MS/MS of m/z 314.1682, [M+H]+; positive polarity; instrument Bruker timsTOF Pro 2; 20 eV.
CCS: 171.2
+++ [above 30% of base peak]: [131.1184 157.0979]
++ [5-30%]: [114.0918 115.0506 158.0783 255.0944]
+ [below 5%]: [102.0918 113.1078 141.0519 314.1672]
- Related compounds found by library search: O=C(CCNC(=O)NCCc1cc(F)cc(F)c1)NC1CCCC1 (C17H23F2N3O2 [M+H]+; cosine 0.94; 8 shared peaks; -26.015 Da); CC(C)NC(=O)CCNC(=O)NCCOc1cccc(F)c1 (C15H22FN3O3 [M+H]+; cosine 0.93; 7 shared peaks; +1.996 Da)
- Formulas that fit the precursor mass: C15H21F2N3O2 (+2.4 ppm), C15H24FN3OS (-4.8 ppm), C10H22ClF2N7 (+5.1 ppm), C11H28N3O3PS (+6.5 ppm), C8H18F3N9O (+7.3 ppm); 25 CHNOPSFCl formulas within 10 ppm
- What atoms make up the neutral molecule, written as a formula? C15H21F2N3O2
- Fragment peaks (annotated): 158.0783 C8H10F2N+; 157.0979 C7H13N2O2+; 131.1184 C6H15N2O+
- Functional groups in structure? amide; urea; benzene ring; aryl fluoride
- Proposed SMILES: CC(C)NC(=O)CCNC(=O)NCCc1cccc(F)c1F
